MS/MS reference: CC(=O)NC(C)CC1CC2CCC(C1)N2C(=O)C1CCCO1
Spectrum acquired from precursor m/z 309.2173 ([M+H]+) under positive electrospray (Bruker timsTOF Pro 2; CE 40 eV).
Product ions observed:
71.0494,"66" C4H7O+;
79.0546,"18" C6H7+;
93.0704,"42" C7H9+;
107.0862,"27" C8H11+;
110.0976,"16" C7H12N+;
135.1175,"84" C10H15+;
152.1444,"100" C10H18N+;
211.1812,"87" C12H23N2O+
CCS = 170.1
